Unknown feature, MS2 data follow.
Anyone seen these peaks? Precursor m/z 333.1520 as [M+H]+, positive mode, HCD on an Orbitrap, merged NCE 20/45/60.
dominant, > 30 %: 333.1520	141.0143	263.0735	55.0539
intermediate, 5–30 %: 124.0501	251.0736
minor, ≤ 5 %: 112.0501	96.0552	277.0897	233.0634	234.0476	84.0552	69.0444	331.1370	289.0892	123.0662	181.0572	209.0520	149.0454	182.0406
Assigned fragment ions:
263.0735 C12H9F2N4O+; 141.0143 C7H3F2O+; 55.0539 C4H7+
For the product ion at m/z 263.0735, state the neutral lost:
C5H10
Candidate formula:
C17H18F2N4O
Elucidated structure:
O=C(Nc1cnc(N2CCCCCC2)nc1)c1cc(F)ccc1F
Known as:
N-[2-(AZEPAN-1-YL)PYRIMIDIN-5-YL]-2,5-DIFLUOROBENZAMIDE
